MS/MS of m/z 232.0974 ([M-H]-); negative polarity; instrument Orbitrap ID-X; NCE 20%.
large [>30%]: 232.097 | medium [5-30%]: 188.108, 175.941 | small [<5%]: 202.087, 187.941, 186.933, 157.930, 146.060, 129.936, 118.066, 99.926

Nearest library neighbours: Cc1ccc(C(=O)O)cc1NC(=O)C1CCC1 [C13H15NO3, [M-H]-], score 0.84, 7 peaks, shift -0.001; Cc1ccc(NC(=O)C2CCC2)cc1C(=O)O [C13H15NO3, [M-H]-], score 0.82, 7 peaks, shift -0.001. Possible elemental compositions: C8H16ClN5O (+1.5 ppm), C7H16N5O2P (+2.2 ppm), C13H15NO3 (-2.2 ppm), C8H15F4NO2 (+3.4 ppm); 6 CHNOPSFCl formulas within 5 ppm. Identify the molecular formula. C13H15NO3. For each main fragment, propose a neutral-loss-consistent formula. 202.087 C12H12NO2-, 188.108 C12H14NO-, 146.060 C9H8NO-. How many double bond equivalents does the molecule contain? 7. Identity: 5-oxo-1-(1-phenylethyl)pyrrolidine-3-carboxylic acid. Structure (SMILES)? CC(c1ccccc1)N1CC(C(=O)O)CC1=O.
